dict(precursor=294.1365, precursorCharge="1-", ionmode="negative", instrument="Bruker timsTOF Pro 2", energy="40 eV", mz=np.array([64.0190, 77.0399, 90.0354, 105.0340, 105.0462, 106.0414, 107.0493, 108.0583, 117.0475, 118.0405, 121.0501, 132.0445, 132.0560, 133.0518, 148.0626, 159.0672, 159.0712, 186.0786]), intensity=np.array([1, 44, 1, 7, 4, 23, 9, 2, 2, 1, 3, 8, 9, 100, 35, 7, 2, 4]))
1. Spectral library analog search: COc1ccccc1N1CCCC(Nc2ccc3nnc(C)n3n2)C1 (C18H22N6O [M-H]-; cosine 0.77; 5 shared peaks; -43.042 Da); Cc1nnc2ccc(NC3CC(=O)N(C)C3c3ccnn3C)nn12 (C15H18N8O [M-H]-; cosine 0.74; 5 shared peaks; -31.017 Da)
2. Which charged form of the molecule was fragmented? [M-H]-
3. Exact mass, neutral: 295.1433
4. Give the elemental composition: C16H17N5O
5. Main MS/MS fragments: 77.0399 C6H5-
6. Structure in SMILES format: Cc1nnc2ccc(NC3CCOC3c3ccccc3)nn12
7. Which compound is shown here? 3-methyl-N-(2-phenyloxolan-3-yl)-[1,2,4]triazolo[4,3-b]pyridazin-6-amine
